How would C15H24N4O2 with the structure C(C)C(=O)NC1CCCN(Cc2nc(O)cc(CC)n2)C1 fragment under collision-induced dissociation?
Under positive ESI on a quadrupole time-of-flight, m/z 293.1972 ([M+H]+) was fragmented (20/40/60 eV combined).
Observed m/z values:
68.050:31 82.065:36 84.081:125 94.065:28 96.081:768 114.092:30 138.079:27 140.107:136 166.097:26 169.134:418 220.144:219 293.197:999
Ion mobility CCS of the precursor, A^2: 169.9
